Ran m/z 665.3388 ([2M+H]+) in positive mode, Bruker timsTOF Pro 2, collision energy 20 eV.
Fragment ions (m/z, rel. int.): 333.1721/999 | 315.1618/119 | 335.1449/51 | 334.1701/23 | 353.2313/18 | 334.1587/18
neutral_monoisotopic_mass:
332.1649
Ion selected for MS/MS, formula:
C34H43F2N8O4+
What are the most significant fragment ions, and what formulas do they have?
333.1721 C17H22FN4O2+; 315.1618 C17H20FN4O+
Determine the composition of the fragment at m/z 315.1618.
C17H20FN4O+
Deduce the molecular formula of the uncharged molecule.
C17H21FN4O2
rdbe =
9
Please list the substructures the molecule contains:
amide; alcohol; benzene ring; aryl fluoride
2D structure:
Cc1ccc(F)c(CC(=O)NCC2CC(c3nnc[nH]3)CC2O)c1
